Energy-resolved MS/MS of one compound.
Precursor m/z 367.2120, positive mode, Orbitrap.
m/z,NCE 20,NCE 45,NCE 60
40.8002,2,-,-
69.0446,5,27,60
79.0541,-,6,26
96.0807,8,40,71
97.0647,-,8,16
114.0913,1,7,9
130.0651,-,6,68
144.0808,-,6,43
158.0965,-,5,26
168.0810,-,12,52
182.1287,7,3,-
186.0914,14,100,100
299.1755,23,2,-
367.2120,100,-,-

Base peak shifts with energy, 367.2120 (C21H27N4O2+) first, then 186.0914 (C12H12NO+) at the top of the ramp.
Adduct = [M+H]+
Fragments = 299.1755 C18H23N2O2+, 186.0914 C12H12NO+, 168.0810 C12H10N+, 158.0965 C11H12N+, 144.0808 C10H10N+, 130.0651 C9H8N+, 97.0647 C6H9O+, 96.0807 C6H10N+
Formula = C21H26N4O2
Smiles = C1(NC(=O)CCCc2c[nH]c3ccccc23)CC(Cn2ccnc2)CC1O
